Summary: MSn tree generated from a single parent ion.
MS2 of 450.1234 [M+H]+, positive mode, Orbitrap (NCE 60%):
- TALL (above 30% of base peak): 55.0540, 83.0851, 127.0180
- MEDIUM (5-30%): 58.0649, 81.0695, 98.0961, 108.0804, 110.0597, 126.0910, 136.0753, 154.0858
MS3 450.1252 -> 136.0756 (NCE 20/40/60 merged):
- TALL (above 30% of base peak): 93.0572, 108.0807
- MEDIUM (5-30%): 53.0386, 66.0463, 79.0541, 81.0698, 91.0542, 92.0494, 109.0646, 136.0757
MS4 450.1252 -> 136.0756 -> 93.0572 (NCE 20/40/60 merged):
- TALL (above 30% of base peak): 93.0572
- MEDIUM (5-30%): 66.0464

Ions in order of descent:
C21H25ClN3O4S+ -(C13H15ClN2O3S)-> C8H10NO+ -(C2H3O)-> C6H7N+
Empirical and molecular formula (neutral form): C21H24ClN3O4S. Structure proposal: CCC1CC(C(=O)Nc2ccc(C)c(S(=O)(=O)Nc3ccc(Cl)cc3)c2)CC(=O)N1.
